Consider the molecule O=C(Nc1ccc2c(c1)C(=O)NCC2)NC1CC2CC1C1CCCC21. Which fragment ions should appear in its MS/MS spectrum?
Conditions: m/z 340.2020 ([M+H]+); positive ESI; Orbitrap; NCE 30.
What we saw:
206.0928:100[C10H12N3O2+] 189.0661:54[C10H9N2O2+] 135.1167:37[C10H15+] 152.1434:13[C10H18N+] 163.0868:12[C9H11N2O+] 340.2031:9[C20H26N3O2+] 67.0540:7[C5H7+] 93.0696:4[C7H9+] 107.0853:3[C8H11+] 191.1183:2[C11H15N2O+]
